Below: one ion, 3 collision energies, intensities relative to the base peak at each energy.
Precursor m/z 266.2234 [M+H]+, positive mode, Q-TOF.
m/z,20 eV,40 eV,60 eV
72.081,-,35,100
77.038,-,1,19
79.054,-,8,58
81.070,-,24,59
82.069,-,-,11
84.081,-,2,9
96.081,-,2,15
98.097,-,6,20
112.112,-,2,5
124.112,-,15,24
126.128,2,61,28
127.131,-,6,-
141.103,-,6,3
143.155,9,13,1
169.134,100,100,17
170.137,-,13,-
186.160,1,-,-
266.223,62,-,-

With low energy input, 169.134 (C9H17N2O+) is the prominent product ion; with high energy input, 72.081 (C4H10N+) is.
{"fragments": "169.134 C9H17N2O+, 143.155 C8H19N2+, 126.128 C8H16N+, 124.112 C8H14N+, 98.097 C6H12N+, 96.081 C6H10N+, 81.070 C6H9+, 79.054 C6H7+", "formula": "C15H27N3O", "smiles": "CCN1CCCC(CNC(=O)NC2C=CCCC2)C1", "name": "1-(cyclohex-2-en-1-yl)-3-[(1-ethylpiperidin-3-yl)methyl]urea"}
